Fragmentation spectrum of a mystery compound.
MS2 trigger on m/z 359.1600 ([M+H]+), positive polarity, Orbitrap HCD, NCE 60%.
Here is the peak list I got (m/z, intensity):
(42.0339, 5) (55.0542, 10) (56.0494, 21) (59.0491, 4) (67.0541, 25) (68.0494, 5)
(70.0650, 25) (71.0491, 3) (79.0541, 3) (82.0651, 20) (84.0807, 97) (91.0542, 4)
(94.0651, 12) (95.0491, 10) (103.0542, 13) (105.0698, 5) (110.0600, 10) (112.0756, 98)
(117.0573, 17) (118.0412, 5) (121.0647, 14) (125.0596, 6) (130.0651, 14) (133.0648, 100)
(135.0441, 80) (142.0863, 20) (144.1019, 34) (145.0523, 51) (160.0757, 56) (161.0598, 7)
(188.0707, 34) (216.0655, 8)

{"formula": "C19H22N2O5", "smiles": "COC(=O)C1CCN(C(=O)Cc2cc(-c3ccc(OC)cc3)on2)CC1", "name": "Methyl 1-(2-(5-(4-methoxyphenyl)isoxazol-3-yl)acetyl)piperidine-4-carboxylate"}
